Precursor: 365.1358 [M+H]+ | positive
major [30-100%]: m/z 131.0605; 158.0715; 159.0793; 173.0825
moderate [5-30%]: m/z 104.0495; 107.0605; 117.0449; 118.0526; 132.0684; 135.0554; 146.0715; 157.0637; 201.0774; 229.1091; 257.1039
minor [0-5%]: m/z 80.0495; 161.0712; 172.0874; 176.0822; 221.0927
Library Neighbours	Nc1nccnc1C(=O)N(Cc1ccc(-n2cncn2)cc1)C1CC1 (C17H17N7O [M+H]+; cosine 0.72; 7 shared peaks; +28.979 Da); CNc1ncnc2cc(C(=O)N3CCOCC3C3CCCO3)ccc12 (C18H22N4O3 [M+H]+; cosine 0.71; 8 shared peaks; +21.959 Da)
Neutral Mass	364.1284
Formula	C18H16N6O3
Smiles	O=C(CCc1nc(-c2ccco2)no1)NCc1ccnc(-n2ccnc2)c1
Instrument	Orbitrap ID-X
Collision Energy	NCE 60%
